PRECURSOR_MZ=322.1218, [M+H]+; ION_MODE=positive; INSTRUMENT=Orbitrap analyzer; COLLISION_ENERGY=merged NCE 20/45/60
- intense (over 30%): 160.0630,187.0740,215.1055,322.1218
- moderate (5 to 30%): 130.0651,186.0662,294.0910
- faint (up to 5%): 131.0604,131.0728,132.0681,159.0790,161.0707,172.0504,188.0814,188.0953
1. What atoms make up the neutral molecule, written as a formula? C15H19N3O3S
2. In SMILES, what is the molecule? CCCS(=O)(=O)Nc1cccc(-c2ccc(OCC)nn2)c1
